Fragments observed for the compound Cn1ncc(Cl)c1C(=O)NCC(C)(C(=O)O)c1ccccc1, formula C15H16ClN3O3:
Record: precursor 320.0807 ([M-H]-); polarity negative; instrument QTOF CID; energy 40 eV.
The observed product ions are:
72.973, 12
87.996, 38
115.006, 100 [C4H4ClN2-]
158.011, 53 [C5H5ClN3O-]
CCS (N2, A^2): 171.1
